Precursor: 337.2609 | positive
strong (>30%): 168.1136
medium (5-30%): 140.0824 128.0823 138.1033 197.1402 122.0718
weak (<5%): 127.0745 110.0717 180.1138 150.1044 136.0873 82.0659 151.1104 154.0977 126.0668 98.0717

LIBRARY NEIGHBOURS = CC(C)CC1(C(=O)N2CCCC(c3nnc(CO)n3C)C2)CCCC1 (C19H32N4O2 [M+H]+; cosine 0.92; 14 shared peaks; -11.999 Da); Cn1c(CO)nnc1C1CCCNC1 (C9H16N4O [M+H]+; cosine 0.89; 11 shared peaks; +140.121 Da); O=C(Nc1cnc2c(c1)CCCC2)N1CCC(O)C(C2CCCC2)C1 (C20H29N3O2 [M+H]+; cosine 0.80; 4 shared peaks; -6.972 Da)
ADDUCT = [M+H]+
FORMULA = C18H32N4O2
FRAGMENTS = 197.1402 C9H17N4O+; 168.1136 C8H14N3O+; 140.0824 C6H10N3O+; 138.1033 C7H12N3+; 128.0823 C5H10N3O+
SMILES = CCCCC(CC)CC(=O)N1CCCC(c2nnc(CO)n2C)C1
NAME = 3-ethyl-1-{3-[5-(hydroxymethyl)-4-methyl-4H-1,2,4-triazol-3-yl]piperidin-1-yl}heptan-1-one
INSTRUMENT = Bruker timsTOF Pro 2
COLLISION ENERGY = 60 eV
CCS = 185.8
